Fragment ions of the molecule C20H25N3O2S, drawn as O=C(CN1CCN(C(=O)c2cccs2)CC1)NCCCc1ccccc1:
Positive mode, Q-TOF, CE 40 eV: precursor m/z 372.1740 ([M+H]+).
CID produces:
[98.0850, 2%]
[99.0927, 13%]
[110.9907, 100%]
[154.0329, 29%]
[180.0482, 10%]
[209.0751, 64%]
CCS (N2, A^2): 193.4
